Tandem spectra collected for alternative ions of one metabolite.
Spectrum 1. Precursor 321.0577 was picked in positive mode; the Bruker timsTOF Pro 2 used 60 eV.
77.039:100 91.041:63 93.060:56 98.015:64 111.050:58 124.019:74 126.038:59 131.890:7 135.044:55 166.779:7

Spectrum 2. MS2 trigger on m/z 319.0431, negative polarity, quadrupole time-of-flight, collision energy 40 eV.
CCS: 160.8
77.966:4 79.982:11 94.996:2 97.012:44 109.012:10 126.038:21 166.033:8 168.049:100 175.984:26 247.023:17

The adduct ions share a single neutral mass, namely 320.0504 from 321.0577 as [M+H]+; 320.0504 from 319.0431 as [M-H]-.
{"formula": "C11H16N2O5S2", "fragments": "from the [M+H]+ precursor, 126.038 C6H8NS+", "smiles": "CC(=O)NCCc1ccc(S(=O)(=O)NC(C)C(=O)O)s1", "name": "(2S)-2-[5-(2-acetamidoethyl)thiophene-2-sulfonamido]propanoic acid"}
